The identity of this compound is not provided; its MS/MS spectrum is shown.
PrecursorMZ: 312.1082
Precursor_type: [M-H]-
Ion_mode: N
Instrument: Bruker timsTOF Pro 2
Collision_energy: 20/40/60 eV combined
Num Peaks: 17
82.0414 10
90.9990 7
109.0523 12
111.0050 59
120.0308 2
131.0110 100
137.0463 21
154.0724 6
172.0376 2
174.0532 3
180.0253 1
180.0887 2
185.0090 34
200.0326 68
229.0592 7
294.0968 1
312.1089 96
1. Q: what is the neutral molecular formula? C13H14F3N5O
2. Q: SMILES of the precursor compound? CC(NC(=O)NCc1ncnn1C)c1cc(F)c(F)c(F)c1
